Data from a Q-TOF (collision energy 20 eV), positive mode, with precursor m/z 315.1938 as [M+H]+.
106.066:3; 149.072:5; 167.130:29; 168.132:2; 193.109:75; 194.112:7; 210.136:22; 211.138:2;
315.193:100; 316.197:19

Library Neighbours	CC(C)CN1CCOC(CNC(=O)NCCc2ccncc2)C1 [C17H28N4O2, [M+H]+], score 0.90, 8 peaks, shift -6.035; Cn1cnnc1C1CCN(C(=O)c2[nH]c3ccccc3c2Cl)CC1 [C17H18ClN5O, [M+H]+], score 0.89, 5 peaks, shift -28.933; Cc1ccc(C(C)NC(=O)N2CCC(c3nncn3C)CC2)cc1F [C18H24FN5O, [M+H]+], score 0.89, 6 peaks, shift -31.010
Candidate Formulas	C8H24ClFN10 (+2.3 ppm), C16H22N6O (+3.2 ppm), C16H30N2S2 (+4.7 ppm), C12H28ClFN4O2 (-6.2 ppm), C13H28F2N2O2S (+8.2 ppm); 22 CHNOPSFCl formulas within 10 ppm
Formula	C16H22N6O
Smiles	c1(C(C)NC(=O)N2CCC(c3nncn3C)CC2)cccnc1
